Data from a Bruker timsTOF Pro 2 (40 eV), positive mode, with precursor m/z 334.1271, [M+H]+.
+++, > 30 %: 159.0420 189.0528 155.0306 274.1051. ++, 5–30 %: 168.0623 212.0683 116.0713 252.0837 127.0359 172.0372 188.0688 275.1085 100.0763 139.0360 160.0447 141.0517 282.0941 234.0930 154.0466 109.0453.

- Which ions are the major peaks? 189.0528 C9H8F3O+; 159.0420 C8H6F3+; 155.0306 C8H5F2O+
- Identify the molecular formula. C15H18F3NO4
- Moieties: amide, alcohol, methoxy, benzene ring, pyrrolidine, trifluoromethyl
- SMILES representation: COC(C(=O)N1CC(O)CC1CO)c1ccccc1C(F)(F)F
